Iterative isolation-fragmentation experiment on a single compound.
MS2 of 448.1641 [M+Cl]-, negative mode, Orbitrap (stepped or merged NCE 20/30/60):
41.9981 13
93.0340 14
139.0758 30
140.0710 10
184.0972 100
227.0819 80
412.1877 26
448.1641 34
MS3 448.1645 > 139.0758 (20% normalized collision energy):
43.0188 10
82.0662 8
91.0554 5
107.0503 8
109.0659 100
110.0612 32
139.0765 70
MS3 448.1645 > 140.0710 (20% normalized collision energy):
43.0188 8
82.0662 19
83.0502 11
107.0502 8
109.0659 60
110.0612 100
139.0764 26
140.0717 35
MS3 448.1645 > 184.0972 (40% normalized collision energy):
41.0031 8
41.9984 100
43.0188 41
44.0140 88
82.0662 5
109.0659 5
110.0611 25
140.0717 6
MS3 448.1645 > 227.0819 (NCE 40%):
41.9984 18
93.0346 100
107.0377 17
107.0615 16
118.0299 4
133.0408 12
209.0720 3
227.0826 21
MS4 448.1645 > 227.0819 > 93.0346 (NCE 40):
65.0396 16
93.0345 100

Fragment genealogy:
C22H27ClN3O5- -(C14H16ClN3O3)-> C8H11O2-
C22H27ClN3O5- -(C15H17ClN2O3)-> C7H10NO2-
C22H27ClN3O5- -(C13H13ClN2O2)-> C9H14NO3-
C22H27ClN3O5- -(C9H16ClNO3)-> C13H11N2O2- -(C7H6N2O)-> C6H5O-
MolecularFormula:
C22H27N3O5
Write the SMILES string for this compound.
NC(=O)c1ccccc1Oc1ccc(NC(=O)NC(CCO)C2CCOCC2)cc1
